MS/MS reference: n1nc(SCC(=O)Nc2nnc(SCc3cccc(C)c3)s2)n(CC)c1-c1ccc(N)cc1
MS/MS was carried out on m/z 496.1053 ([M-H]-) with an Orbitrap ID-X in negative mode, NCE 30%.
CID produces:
#peak_mz	Int.
57.975	3
112.981	4
130.961	100
170.955	2
171.964	6
301.087	23
391.034	22
